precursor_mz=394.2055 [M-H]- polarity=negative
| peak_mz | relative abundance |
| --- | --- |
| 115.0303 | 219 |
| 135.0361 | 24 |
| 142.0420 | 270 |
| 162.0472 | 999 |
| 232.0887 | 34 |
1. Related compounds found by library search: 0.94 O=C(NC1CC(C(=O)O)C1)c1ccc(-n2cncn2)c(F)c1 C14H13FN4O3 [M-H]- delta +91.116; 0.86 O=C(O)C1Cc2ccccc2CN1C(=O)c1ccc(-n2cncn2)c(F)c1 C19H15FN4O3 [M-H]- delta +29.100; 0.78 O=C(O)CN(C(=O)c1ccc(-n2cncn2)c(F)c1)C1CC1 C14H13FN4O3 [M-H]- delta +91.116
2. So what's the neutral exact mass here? 395.2121
3. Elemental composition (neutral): C22H26FN5O
4. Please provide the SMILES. CC(C)C(CN(C)Cc1ccccc1)NC(=O)c1ccc(-n2cncn2)c(F)c1
5. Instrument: Bruker timsTOF Pro 2
6. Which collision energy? 40 eV
7. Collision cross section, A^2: 203.8
